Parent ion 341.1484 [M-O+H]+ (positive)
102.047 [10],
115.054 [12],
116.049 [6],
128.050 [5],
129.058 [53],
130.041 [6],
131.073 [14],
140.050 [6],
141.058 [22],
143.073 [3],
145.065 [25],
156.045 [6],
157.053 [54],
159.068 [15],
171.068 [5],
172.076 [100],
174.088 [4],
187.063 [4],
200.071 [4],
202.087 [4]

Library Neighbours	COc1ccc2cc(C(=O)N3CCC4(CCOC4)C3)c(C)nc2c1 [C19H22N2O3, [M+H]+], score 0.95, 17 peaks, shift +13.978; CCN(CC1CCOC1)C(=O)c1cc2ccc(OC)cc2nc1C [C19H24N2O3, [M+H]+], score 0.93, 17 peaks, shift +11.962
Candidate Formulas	C12H17FN8O4 (+1.0 ppm), C19H20N2O5 (-3.3 ppm), C25H18F2 (-4.5 ppm), C15H30ClO3PS (+5.2 ppm), C11H20F3N6O2P (+6.4 ppm); 80 CHNOPSFCl formulas within 10 ppm
Formula	C19H20N2O5
Fragments	172.076 C11H10NO+; 157.053 C10H7NO+; 145.065 C10H9O+; 141.058 C10H7N+; 129.058 C9H7N+
Smiles	O=C(O)CC(NC(=O)C1CC(=O)N(Cc2ccco2)C1)c1ccccc1
Instrument	Bruker timsTOF Pro 2
Collision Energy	60 eV
Ccs	175.9
